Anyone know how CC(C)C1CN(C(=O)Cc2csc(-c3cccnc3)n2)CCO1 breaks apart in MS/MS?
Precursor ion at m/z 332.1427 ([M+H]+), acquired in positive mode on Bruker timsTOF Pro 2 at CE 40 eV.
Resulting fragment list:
- >30%: 175.0331 [C9H7N2S+]
- 5-30%: 74.0604 [C3H8NO+]	130.1233 [C7H16NO+]	203.0283 [C10H7N2OS+]	246.0702 [C12H12N3OS+]
- <5%: 70.9955	105.0452	202.0440 [C10H8N3S+]
CCS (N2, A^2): 183.8
